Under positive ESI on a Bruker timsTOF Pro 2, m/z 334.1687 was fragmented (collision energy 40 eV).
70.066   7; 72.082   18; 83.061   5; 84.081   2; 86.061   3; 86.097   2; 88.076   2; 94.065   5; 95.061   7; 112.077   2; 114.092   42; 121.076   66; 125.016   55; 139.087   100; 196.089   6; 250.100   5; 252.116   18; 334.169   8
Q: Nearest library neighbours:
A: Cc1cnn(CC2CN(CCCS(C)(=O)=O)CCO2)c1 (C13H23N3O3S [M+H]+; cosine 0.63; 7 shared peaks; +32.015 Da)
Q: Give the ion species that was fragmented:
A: [M+H]+
Q: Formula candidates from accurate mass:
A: C18H24ClN3O (+1.9 ppm), C11H21ClFN9 (+6.5 ppm), C11H18F3N9 (-6.9 ppm), C11H20F5N5O (+7.9 ppm), C15H24FNO6 (+8.0 ppm); 35 CHNOPSFCl formulas within 10 ppm
Q: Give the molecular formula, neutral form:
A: C18H24ClN3O
Q: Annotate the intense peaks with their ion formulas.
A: 252.116 C14H19ClNO+; 139.087 C7H11N2O+; 125.016 C7H6Cl+; 121.076 C7H9N2+; 114.092 C6H12NO+; 95.061 C5H7N2+; 72.082 C4H10N+; 70.066 C4H8N+
Q: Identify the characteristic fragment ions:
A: 125.016 = chlorobenzyl
Q: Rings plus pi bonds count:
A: 8
Q: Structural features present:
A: tertiary amine; benzene ring; morpholine; pyrazole; aryl chloride
Q: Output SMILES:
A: Cc1cnn(CC2CN(CCCc3ccc(Cl)cc3)CCO2)c1
